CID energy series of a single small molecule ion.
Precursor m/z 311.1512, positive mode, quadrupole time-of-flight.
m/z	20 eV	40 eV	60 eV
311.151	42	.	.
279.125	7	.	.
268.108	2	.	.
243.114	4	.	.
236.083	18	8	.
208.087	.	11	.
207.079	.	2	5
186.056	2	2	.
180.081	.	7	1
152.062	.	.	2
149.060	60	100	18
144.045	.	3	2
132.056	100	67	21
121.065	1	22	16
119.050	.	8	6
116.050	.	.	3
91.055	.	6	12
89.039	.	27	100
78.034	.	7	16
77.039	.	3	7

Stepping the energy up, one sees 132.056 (C7H6N3+) lose its lead to 89.039 (C7H5+).
Adduct: [M+H]+
Fragments: 236.083 C14H10N3O+, 149.060 C9H9O2+, 132.056 C7H6N3+, 121.065 C8H9O+, 91.055 C7H7+, 89.039 C7H5+
Formula: C17H18N4O2
Smiles: COCc1cccc(C(=O)N(C)Cc2nnc3ccccn23)c1
